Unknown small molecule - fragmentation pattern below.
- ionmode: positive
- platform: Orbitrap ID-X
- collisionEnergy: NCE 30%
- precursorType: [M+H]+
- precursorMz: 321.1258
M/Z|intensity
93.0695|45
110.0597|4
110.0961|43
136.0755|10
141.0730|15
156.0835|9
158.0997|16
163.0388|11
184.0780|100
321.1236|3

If [M+H]+ is correct, the neutral compound is 321.1258 - 1.0073 = 320.1185 Da.
How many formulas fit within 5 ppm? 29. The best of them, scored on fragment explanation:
C11H21ClN6OS -0.3 ppm, 100%
C10H21N6O2PS +0.3 ppm, 100%
C16H20N2O3S -2.9 ppm, 100%
Result: C16H20N2O3S (-2.9 ppm, RDBE 8). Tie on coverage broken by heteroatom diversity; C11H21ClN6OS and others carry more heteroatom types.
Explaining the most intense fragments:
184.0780 C9H14NOS+, loss of C7H7NO2
158.0997 C8H16NS+, loss of C8H5NO3
156.0835 C8H14NS+, loss of C8H7NO3
141.0730 C8H13S+, loss of C8H8N2O3
136.0755 C8H10NO+, loss of C8H11NO2S
110.0961 C7H12N+, loss of C9H9NO3S
110.0597 C6H8NO+, loss of C10H13NO2S
93.0695 C7H9+, loss of C9H12N2O3S
Note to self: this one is CSC1CC2CCC(C1)N2C(=O)Nc1ccc2c(c1)OCO2, C16H20N2O3S.
